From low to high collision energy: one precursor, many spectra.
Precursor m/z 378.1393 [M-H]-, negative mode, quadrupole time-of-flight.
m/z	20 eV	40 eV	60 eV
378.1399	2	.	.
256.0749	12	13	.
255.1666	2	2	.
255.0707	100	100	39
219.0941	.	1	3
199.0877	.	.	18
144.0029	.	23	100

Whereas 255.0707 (C12H13ClFN2O-) is the most intense fragment under gentle conditions, 144.0029 (C6H4ClFN-) prevails under harsh ones.
- Predicted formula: C19H23ClFN3O2
- SMILES: O=C(Nc1ccc(F)c(Cl)c1)C1CCN(C(=O)NC2CC3CC3C2)CC1
